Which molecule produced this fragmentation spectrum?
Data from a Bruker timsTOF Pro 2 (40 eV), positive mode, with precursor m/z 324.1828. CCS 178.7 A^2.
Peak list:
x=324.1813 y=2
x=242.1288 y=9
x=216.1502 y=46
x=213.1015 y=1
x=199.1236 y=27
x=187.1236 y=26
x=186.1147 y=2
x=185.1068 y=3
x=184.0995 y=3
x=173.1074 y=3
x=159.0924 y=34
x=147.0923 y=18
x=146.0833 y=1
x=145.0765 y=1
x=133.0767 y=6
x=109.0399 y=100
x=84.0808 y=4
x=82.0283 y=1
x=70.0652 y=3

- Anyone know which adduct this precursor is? [M+H]+
- Chemical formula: C18H21N5O
- Substructures: amide; benzene ring; piperidine; imidazole; pyrazole
- Assigned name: 5-methyl-2-[1-(5-methyl-1H-pyrazole-4-carbonyl)piperidin-3-yl]-1H-1,3-benzodiazole
- Please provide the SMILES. c1cc2[nH]c(C3CCCN(C(=O)c4cn[nH]c4C)C3)nc2cc1C
